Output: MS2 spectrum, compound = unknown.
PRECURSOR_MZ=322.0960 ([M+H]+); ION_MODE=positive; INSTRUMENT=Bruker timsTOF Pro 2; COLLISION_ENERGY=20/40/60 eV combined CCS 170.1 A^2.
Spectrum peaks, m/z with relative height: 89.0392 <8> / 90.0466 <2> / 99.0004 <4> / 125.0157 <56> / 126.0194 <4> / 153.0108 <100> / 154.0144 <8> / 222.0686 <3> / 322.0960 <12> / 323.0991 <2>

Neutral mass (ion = [M+H]+): 322.0960 - 1.0073 = 321.0887 Da.
68 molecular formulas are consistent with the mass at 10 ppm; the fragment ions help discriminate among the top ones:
C10H13F2N5O5 +0.8 ppm, 99%
C12H19NO7S +1.6 ppm, 99%
C15H16ClN3O3 +2.2 ppm, 99%
C15H16ClN3O3 or C10H13F2N5O5? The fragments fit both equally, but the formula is C15H16ClN3O3 (+2.2 ppm, RDBE 9).
Breaking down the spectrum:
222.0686 C12H13ClNO+, loss of C3H4N2O2
153.0108 C8H6ClO+, loss of C7H11N3O2
125.0157 C7H6Cl+, loss of C8H11N3O3; chlorobenzyl
89.0392 C7H5+, loss of C8H12ClN3O3
Fragment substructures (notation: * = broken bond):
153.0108 *C(=O)c1cccc(Cl)c1C
125.0157 *c1cccc(Cl)c1C
89.0392 *c1cccc(*)c1C
The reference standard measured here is 3-chloro-2-methyl-N-[(3S,4S)-4-(1H-pyrazol-4-yloxy)oxolan-3-yl]benzamide, C15H16ClN3O3, Cc1c(Cl)cccc1C(=O)NC1COCC1Oc1cn[nH]c1.
